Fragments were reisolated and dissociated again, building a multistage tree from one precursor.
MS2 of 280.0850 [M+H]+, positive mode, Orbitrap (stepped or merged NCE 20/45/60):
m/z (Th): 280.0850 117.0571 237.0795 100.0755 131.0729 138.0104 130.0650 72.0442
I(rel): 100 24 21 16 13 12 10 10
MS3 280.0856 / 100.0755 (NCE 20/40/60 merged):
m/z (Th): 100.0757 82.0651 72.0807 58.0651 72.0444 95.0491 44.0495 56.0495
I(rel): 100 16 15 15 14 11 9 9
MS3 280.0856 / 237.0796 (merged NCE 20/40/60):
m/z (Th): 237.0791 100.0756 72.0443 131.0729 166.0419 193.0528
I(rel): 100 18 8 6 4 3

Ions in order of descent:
C13H15ClN3O2+, minus CHNO gives C12H14ClN2O+
Neutral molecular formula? C13H14ClN3O2. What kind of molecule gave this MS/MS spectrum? Benzene and substituted derivatives / Halobenzenes. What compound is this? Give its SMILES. O=C1N=C(N2CCOCC2)CN1c1ccc(Cl)cc1. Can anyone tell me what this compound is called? Imepitoin.
